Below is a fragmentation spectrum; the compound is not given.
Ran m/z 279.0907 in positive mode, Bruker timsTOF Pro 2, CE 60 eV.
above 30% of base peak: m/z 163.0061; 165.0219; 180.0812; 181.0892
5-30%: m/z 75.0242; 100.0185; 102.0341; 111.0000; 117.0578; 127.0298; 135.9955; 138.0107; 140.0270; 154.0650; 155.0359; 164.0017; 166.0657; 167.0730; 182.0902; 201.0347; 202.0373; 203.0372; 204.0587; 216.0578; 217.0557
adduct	[M+H]+
neutral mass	278.0822
precursor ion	C14H16ClN2O2+
fragments	181.0892 C13H11N+; 180.0812 C13H10N+; 165.0219 C8H6ClN2+; 163.0061 C8H4ClN2+; 102.0341 C7H4N+
formula	C14H15ClN2O2
smiles	C1CN(c2c(Cl)cccc2C#N)CCC1(C)C(=O)O
name	1-(2-chloro-6-cyanophenyl)-4-methylpiperidine-4-carboxylic acid
